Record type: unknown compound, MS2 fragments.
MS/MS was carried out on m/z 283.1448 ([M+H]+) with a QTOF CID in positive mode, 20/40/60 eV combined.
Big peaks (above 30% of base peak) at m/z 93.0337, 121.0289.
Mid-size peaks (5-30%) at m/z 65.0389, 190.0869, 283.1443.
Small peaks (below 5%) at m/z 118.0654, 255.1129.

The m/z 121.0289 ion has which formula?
C7H5O2+
Q: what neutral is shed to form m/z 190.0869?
C6H7N
Anyone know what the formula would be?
C17H18N2O2
SMILES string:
O=C(c1cccc(O)c1)N1CCC(Nc2ccccc2)C1
